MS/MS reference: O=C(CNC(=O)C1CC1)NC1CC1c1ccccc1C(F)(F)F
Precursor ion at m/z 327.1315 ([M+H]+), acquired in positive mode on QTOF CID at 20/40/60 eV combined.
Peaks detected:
{69.0336, 14}
{98.0605, 62}
{126.0554, 100}
{162.0719, 30}
{165.0517, 53}
{182.0785, 21}
{185.0582, 71}
{202.0844, 100}
